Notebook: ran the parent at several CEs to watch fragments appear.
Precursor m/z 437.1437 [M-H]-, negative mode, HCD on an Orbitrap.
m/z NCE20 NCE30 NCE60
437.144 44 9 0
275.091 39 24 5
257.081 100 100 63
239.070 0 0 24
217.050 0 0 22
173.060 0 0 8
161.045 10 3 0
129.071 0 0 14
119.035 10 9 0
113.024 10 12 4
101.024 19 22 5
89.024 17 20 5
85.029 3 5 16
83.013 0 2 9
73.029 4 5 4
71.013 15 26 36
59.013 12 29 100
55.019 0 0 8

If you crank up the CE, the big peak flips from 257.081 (C15H13O4-) to 59.013 (C2H3O2-).
MS2 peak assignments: 275.091 C15H15O5-; 257.081 C15H13O4-; 239.070 C15H11O3-; 217.050 C12H9O4-; 161.045 C6H9O5-; 129.071 C10H9-; 113.024 C5H5O3-; 101.024 C4H5O3-
Neutral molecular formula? C21H26O10
Natural-product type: Polyketides > Chromanes > Chromones
Candidate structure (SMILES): Cc1cc(=O)c2c(O)c3c(cc2o1)OC(C(C)(C)OC1OC(CO)C(O)C(O)C1O)C3
What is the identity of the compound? Monnieriside g
